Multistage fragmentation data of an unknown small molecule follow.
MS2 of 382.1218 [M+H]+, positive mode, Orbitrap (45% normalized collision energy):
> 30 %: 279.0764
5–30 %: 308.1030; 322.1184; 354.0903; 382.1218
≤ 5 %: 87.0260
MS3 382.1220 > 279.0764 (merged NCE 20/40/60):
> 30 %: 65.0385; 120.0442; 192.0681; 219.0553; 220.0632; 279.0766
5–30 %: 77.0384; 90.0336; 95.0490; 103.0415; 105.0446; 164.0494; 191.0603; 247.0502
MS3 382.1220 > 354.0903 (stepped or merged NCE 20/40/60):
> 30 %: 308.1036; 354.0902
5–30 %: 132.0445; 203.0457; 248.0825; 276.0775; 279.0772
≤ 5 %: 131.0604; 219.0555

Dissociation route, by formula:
C20H20N3O3S+ -(C4H9NS)-> C16H11N2O3+
C20H20N3O3S+ -(C2H4)-> C18H16N3O3S+
FORMULA: C20H19N3O3S
SMILES: COC(=O)c1ccc2c(=O)n(-c3ccccc3)c(N3CCSCC3)nc2c1
